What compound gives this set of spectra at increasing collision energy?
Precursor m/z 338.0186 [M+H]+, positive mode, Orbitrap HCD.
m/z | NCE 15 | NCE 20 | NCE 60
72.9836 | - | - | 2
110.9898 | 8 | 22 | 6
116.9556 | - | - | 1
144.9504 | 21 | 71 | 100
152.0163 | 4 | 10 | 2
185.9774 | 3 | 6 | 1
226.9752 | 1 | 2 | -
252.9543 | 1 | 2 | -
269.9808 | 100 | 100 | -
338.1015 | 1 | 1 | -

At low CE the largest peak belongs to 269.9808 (C11H9ClNOS2+); by high CE, 144.9504 (C5H2ClOS+) is largest.
Which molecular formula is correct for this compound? C14H12ClN3OS2
Q: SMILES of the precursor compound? O=C(NCC(c1cccs1)n1cccn1)c1ccc(Cl)s1
